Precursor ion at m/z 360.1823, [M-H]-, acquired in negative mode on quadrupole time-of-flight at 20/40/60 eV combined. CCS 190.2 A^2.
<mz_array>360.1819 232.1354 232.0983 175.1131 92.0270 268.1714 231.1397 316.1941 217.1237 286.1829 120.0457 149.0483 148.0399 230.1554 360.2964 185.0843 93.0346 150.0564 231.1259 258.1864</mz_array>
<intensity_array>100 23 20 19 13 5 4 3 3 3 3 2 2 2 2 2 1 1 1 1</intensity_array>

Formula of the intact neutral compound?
C20H27NO5
Canonical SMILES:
O=C(O)CN(C(=O)c1cccc(OC2CCCCC2)c1)C1CCOCC1
